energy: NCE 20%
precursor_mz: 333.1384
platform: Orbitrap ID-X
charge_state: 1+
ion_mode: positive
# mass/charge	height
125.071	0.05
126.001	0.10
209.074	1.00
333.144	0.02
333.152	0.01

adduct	[M+H]+
candidate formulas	C9H20N10S2 (-0.8 ppm), C16H20N4O2S (+1.3 ppm), C12H25FO7S (+1.9 ppm), C13H19ClF2N6 (-5.0 ppm); 29 CHNOPSFCl formulas within 5 ppm
formula	C16H20N4O2S
smiles	n1csc(C(=O)N2CCCC(Oc3nc(C)cc(C)n3)C2)c1C
